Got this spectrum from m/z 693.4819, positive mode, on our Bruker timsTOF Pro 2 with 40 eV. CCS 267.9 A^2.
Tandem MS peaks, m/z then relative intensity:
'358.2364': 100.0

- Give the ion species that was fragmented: [2M+Na]+
- Exact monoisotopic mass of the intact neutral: 335.2460
- Identify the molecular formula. C20H33NO3
- Note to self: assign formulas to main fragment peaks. 358.2364 C20H33NNaO3+
